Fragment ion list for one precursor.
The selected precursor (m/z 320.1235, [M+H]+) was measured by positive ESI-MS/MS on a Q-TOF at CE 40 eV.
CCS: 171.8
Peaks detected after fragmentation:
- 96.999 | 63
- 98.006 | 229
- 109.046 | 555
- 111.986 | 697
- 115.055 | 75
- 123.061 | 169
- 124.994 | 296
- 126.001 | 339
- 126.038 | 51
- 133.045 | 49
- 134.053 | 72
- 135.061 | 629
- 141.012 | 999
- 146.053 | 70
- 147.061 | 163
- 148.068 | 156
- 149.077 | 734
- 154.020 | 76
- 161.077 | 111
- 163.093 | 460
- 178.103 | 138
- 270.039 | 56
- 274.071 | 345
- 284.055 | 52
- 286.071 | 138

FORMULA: C16H18FN3OS
SMILES: CC1CC(c2cccc(F)c2)N(C(=O)c2csc(CN)n2)C1
